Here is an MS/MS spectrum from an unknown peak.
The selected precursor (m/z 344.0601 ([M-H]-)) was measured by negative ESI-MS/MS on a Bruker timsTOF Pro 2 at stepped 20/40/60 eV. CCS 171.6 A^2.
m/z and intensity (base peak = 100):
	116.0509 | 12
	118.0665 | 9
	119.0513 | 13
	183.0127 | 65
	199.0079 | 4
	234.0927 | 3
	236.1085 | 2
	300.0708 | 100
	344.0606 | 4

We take [M-H]-, so the intact neutral weighs 344.0601 + 1.0073 = 345.0674 Da.
Accurate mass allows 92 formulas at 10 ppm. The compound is C17H15NO5S (+0.8 ppm, 11 rings plus double bonds).
Product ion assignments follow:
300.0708 C16H14NO3S-, loss of carbon dioxide (CO2)
183.0127 C8H7O3S-, loss of C9H7NO2
119.0513 C8H7O-, loss of C9H7NO4S
118.0665 C8H8N-, loss of C9H6O5S
116.0509 C8H6N-, loss of C9H8O5S
The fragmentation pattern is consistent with O=C(O)c1cccc2c1N(S(=O)(=O)c1ccc3c(c1)CCO3)CC2, formula C17H15NO5S.
